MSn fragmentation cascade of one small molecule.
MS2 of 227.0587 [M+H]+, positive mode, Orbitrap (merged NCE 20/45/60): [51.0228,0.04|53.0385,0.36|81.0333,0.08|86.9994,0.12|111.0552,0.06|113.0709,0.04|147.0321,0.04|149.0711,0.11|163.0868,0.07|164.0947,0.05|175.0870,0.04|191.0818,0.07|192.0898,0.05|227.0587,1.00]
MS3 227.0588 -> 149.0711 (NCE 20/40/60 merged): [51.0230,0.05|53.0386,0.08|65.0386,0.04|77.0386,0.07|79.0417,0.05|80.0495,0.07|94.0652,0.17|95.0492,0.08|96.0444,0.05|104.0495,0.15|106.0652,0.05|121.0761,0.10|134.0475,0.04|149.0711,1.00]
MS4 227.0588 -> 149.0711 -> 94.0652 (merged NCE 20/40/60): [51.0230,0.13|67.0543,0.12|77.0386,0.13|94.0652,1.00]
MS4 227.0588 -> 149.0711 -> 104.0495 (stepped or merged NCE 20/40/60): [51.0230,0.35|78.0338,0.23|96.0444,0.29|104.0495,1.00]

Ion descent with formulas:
C10H12ClN2O2+ -(C2H3ClO)-> C8H9N2O+ -(C2HNO)-> C6H8N+
C10H12ClN2O2+ -(C2H3ClO)-> C8H9N2O+ -(CH3NO)-> C7H6N+
Which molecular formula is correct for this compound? C10H11ClN2O2
Identify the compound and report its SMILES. O=c1c(C)c(C)n2c(CCl)c(C)c(=O)n12
Compound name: Monochlorobimane
